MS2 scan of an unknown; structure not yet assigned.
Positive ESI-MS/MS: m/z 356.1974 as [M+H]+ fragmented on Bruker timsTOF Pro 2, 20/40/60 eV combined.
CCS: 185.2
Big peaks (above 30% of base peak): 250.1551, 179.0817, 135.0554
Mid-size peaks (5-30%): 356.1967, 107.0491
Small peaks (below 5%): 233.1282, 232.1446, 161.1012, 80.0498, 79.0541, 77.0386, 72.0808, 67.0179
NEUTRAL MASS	355.1896
PRECURSOR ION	C20H26N3O3+
FRAGMENTS	250.1551 C13H20N3O2+, 179.0817 C9H11N2O2+, 135.0554 C7H7N2O+, 107.0491 C7H7O+, 77.0386 C6H5+, 67.0179 C4H3O+
DIAGNOSTIC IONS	77.0386 = phenyl
FORMULA	C20H25N3O3
RDBE	10
GROUPS	amide, benzene ring, pyrazole
SMILES	CC1Cc2c(C(=O)N3Cc4ccccc4OC(C)(C)C3)n[nH]c2C(C)O1
